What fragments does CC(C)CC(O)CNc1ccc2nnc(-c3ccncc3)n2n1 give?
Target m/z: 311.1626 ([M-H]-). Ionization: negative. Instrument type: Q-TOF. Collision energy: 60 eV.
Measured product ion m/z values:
strong (>30%): 141.0461 117.0461
medium (5-30%): 196.0631 [C10H6N5-] 169.0523 168.0573
weak (<5%): 184.0620 183.0181 171.0680
Collision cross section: 177.5
